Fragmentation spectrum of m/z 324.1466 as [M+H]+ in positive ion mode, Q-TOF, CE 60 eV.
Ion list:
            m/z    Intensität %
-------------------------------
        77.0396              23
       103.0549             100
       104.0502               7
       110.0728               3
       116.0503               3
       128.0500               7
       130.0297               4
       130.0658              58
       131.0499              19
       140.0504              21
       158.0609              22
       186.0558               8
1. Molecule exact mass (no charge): 323.1382
2. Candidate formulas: C17H17N5O2 (+3.4 ppm), C9H18F5N5O2 (+3.9 ppm), C17H25NOS2 (+4.8 ppm), C14H18F5N3 (-8.6 ppm); 33 CHNOPSFCl formulas within 10 ppm
3. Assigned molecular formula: C17H17N5O2
4. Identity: 6-(furan-2-yl)-2-methyl-3-{3-methyl-5H,6H,7H,8H-[1,2,4]triazolo[4,3-a]pyrazine-7-carbonyl}pyridine
5. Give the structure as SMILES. Cc1nc(-c2ccco2)ccc1C(=O)N1CCn2c(C)nnc2C1
